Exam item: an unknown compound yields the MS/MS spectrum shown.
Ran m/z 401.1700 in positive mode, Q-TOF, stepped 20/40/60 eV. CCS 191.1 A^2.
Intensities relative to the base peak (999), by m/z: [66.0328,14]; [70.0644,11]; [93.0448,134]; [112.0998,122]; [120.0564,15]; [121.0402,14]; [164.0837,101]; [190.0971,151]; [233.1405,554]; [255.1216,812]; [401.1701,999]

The [M+Na]+ assignment implies a neutral mass of 401.1700 - 22.9892 = 378.1808 Da.
Taking C20H22N6O2 from the 83 candidates at 10 ppm (+0.9 ppm error, RDBE 13).
Consistent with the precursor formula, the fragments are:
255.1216 C12H16N4NaO+, loss of C8H6N2O
233.1405 C12H17N4O+, loss of C8H5N2NaO
190.0971 C10H12N3O+, loss of C10H10N3NaO
164.0837 C8H10N3O+, loss of C12H12N3NaO
112.0998 C6H12N2+, loss of C14H10N4NaO2
93.0448 C5H5N2+, loss of C15H17N4NaO2
Compound: Cc1cnc(C(=O)N2CCN(C(C)c3nc(-c4ccccc4)no3)CC2)cn1; Formula: C20H22N6O2
